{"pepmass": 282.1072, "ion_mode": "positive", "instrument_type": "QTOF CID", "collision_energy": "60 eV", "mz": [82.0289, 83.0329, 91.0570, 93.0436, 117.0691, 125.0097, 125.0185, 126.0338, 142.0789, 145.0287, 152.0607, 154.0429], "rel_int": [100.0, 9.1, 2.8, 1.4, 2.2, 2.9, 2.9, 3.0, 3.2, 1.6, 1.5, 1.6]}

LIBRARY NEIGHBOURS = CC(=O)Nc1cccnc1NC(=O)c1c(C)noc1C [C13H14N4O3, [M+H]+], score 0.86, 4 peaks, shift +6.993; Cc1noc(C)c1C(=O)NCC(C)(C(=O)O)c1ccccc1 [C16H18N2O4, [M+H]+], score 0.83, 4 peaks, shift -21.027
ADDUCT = [M+H]+
FORMULA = C12H15N3O5
FRAGMENTS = 82.0289 C4H4NO+
SMILES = N(CC(=O)O)(CC1CC1)C(=O)Cn1ccc(=O)[nH]c1=O
